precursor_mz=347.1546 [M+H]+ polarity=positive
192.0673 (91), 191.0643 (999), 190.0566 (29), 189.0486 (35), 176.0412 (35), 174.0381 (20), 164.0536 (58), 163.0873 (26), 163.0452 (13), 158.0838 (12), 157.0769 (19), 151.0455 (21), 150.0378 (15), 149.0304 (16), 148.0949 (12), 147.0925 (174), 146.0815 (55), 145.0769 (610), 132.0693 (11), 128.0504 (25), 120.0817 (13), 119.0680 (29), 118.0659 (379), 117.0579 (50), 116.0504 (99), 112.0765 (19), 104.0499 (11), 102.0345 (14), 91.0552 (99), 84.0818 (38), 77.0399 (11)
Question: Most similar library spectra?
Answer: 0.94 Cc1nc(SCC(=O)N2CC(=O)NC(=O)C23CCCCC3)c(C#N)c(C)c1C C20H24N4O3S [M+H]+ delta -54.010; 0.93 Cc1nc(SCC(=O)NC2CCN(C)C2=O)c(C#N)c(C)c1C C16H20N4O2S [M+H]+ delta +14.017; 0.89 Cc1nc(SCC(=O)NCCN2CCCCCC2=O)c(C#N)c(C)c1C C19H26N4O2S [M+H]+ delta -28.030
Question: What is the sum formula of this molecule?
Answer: C17H22N4O2S
Question: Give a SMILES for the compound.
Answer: Cc1nc(SCC(=O)N2CCCC(C(N)=O)C2)c(C#N)c(C)c1C
Question: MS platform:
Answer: Bruker timsTOF Pro 2
Question: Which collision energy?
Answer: 60 eV
Question: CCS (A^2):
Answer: 184.0
